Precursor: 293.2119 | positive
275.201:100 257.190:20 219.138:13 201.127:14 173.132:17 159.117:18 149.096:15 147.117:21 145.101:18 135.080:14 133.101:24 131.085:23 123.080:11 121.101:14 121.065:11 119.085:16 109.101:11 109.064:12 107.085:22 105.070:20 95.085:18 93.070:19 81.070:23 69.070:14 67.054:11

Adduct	[M+H]+
Formula	C18H28O3
Fragments	275.201 C18H27O2+; 133.101 C10H13+; 131.085 C10H11+; 107.085 C8H11+; 81.070 C6H9+
Instrument	Orbitrap ID-X
Collision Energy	30% (normalized)
